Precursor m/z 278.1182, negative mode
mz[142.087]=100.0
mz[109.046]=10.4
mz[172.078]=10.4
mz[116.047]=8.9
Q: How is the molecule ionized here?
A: [M-H]-
Q: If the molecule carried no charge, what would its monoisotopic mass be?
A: 279.1271
Q: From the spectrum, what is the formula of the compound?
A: C15H18FNO3
Q: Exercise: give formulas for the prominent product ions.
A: 142.087 C7H12NO2-; 109.046 C7H6F-
Q: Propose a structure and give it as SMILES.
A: CC(CN(C(=O)Cc1ccccc1F)C1CC1)C(=O)O
Q: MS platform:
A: Bruker timsTOF Pro 2
Q: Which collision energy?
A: 40 eV
Q: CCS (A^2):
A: 175.5
